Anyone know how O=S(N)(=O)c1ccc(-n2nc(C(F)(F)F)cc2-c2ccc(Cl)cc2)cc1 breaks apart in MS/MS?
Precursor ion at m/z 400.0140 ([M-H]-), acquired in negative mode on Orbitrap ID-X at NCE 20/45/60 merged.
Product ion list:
400.012  100
68.995  13
296.038  10
336.050  9
316.044  7
267.056  7
179.042  5
159.036  5
245.009  4
77.965  2
139.029  2
79.981  2
